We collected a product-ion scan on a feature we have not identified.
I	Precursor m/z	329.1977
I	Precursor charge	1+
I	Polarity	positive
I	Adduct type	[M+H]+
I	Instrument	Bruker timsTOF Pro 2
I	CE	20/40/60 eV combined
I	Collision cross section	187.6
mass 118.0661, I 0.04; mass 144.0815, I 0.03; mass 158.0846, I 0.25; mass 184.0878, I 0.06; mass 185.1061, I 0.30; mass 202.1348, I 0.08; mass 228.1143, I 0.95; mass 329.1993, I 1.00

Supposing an [M+H]+ ion, M works out to 329.1977 - 1.0073 = 328.1904 Da.
Taking C18H24N4O2 from the 30 candidates at 10 ppm (+1.5 ppm error, RDBE 9).
Explaining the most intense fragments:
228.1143 C13H14N3O+, loss of C5H11NO
202.1348 C12H16N3+, loss of C6H9NO2
184.0878 C11H10N3+, loss of C7H15NO2
158.0846 C10H10N2+, loss of C8H15N2O2
118.0661 C8H8N+, loss of C10H17N3O2
Fragments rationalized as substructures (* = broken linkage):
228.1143 *C(=O)NC(C)c1ccc(-n2ccnc2C)cc1
202.1348 *NC(C)c1ccc(-n2ccnc2C)cc1
158.0846 *c1ccc(-n2ccnc2C)cc1
118.0661 *NC(C)c1ccc(*)cc1
In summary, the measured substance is Cc1nccn1-c1ccc(C(C)NC(=O)NCC(O)C2CC2)cc1, of composition C18H24N4O2.
